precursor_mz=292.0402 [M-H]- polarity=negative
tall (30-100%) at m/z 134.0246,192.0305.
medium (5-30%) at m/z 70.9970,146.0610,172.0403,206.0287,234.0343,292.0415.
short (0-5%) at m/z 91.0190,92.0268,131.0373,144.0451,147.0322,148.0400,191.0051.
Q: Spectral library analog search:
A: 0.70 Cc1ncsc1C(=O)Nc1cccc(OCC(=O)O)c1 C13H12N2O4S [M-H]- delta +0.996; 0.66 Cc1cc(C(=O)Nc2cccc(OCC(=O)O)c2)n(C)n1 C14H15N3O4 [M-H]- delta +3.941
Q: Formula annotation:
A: C12H11N3O4S
Q: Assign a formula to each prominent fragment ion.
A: 234.0343 C10H8N3O2S-; 192.0305 C9H6NO4-; 148.0400 C8H6NO2-; 134.0246 C7H4NO2-
Q: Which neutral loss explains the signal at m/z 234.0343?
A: C2H2O2
Q: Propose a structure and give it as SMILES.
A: Cc1nnsc1C(=O)Nc1cccc(OCC(=O)O)c1
Q: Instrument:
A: Bruker timsTOF Pro 2
Q: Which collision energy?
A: 20/40/60 eV combined
Q: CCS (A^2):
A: 165.5
